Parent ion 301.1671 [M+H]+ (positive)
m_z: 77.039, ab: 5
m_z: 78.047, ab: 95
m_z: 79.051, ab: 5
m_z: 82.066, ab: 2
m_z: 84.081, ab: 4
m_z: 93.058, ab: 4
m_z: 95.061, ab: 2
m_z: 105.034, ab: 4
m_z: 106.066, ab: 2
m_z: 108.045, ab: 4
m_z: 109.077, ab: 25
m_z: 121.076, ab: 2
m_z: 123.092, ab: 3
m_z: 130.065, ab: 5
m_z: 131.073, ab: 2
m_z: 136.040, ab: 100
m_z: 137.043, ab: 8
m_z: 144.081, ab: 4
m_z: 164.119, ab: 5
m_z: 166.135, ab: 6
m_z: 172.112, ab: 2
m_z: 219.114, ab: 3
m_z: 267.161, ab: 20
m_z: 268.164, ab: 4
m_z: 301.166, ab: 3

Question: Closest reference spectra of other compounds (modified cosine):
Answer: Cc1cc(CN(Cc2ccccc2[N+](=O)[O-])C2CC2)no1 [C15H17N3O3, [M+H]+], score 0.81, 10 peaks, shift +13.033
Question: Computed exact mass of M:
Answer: 300.1586
Question: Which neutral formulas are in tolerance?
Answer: C13H21FN4O3 (+0.2 ppm), C11H23F3N4S (+0.9 ppm), C16H20N4O2 (+4.0 ppm), C15H24O6 (+8.4 ppm); 25 CHNOPSFCl formulas within 10 ppm
Question: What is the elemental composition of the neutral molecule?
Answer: C16H20N4O2
Question: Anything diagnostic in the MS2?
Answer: 84.081 = tetrahydropyridinium (piperidine type), 77.039 = phenyl
Question: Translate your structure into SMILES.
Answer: Cn1nccc1C1CCN(Cc2ccccc2[N+](=O)[O-])CC1
Question: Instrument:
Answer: Bruker timsTOF Pro 2
Question: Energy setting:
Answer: 40 eV
